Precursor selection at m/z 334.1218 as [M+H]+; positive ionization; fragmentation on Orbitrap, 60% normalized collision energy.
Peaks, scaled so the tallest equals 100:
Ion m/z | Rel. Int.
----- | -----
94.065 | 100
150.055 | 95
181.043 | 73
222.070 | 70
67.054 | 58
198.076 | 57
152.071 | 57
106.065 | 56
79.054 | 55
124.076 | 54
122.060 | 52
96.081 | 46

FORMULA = C16H19N3O3S
SMILES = O=C(Nc1nc2c(s1)CCCC2)c1coc(C2CCOCC2)n1
